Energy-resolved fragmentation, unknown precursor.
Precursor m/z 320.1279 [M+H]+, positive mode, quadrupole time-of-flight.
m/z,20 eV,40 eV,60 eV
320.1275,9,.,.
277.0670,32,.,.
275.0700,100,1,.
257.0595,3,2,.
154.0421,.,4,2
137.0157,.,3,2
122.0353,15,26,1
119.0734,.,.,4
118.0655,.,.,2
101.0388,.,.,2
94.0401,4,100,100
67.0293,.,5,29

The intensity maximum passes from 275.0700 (C13H12ClN4O+) at low energy to 94.0401 (C4H4N3+) at high energy.
fragments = 275.0700 C13H12ClN4O+; 122.0353 C5H4N3O+; 94.0401 C4H4N3+
formula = C15H18ClN5O
smiles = CN(C)C(CNC(=O)c1nccnc1N)c1ccccc1Cl
